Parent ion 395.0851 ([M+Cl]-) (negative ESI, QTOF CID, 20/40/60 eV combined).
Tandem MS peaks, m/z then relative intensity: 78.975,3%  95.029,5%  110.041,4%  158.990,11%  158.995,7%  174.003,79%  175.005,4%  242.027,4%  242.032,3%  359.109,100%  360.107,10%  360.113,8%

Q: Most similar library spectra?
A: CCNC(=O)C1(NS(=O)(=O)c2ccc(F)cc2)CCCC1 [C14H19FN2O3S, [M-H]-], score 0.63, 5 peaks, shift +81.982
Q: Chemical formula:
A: C15H21FN2O5S
Q: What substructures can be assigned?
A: amide, alcohol, sulfonamide, benzene ring, aryl fluoride
Q: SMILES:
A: O=C(CCCNS(=O)(=O)c1ccc(F)cc1)NC1(CO)CCOC1
